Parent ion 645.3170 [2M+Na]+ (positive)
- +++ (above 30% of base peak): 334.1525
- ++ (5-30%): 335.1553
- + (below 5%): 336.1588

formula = C18H21N3O2
fragments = 334.1525 C18H21N3NaO2+
instrument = Bruker timsTOF Pro 2
collision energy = 20 eV
ccs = 253.1
